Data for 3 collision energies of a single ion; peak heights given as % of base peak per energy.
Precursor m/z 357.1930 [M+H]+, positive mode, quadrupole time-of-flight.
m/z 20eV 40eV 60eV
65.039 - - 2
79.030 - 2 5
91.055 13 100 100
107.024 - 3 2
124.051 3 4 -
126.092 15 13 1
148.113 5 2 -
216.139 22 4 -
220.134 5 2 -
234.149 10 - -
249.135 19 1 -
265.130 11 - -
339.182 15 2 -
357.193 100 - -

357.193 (C19H25N4O3+) is most intense at low collision energy but is overtaken by 91.055 (C7H7+) at high collision energy.
Fragment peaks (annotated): 339.182 C19H23N4O2+; 265.130 C12H17N4O3+; 249.135 C12H17N4O2+; 216.139 C14H18NO+; 126.092 C7H12NO+; 91.055 C7H7+. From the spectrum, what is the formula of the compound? C19H24N4O3. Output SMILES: c1cccc(CN2C(C)COCC2(CO)CNC(=O)c2ncccn2)c1. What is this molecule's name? N-{[(3S,5R)-4-benzyl-3-(hydroxymethyl)-5-methylmorpholin-3-yl]methyl}pyrimidine-2-carboxamide.
